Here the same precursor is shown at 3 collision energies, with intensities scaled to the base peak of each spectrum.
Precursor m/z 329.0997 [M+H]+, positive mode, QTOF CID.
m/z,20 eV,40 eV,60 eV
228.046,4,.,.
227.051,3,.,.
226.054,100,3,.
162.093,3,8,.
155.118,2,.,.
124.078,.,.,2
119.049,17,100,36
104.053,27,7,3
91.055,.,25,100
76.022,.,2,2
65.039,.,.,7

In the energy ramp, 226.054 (C10H12NO3S+) starts as the base peak and 91.055 (C7H7+) ends as it.
{"formula": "C14H20N2O3S2", "smiles": "Cc1cccc(C(=O)NCCS(=O)(=O)N2CCSCC2)c1"}
